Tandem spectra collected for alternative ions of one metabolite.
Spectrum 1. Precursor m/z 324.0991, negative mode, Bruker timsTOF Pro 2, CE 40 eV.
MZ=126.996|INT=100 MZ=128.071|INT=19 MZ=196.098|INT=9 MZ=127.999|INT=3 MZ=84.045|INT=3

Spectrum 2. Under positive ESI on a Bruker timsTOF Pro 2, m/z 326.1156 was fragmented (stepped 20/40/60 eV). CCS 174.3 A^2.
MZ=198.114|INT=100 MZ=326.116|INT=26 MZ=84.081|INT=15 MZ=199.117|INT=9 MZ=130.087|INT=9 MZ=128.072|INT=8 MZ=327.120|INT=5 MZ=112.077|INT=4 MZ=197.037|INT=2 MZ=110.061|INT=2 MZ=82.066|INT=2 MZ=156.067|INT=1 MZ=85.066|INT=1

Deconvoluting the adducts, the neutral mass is 325.1064 from 324.0991 as [M-H]-, 325.1083 from 326.1156 as [M+H]+.
formula	C16H20ClNO4
fragments	from the [M-H]- precursor, 196.098 C10H14NO3-; 128.071 C6H10NO2-; 126.996 C6H4ClO-
smiles	CC1(C(=O)O)CCN(C(=O)CCCOc2ccccc2Cl)C1
